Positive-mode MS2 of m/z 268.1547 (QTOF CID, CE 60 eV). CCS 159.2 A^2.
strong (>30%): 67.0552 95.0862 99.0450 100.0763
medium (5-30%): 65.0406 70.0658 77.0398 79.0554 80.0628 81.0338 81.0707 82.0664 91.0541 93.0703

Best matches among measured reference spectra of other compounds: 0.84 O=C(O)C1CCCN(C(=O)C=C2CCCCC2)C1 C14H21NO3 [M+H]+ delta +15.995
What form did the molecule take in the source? [M+H]+
Monoisotopic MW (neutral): 267.1471
Which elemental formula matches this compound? C14H21NO4
Structure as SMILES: C1COCCC1(NC(=O)CC1=CCCCC1)C(=O)O
